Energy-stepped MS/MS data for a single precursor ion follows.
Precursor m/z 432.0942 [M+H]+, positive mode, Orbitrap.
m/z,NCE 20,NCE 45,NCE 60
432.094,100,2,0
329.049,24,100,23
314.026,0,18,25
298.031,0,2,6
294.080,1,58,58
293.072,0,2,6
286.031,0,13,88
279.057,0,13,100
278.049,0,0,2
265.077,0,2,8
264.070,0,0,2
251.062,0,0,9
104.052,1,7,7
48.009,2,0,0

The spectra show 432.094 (C21H20ClFN3O2S+) as the strongest signal at low energy, with 279.057 (C16H8FN2O2+) taking its place at high energy.
fragments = 329.049 C17H11ClFN2O2+; 279.057 C16H8FN2O2+
formula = C21H19ClFN3O2S
smiles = COc1ccc(Nc2c(C(=O)N3CCSCC3)cnc3ccc(F)cc23)cc1Cl
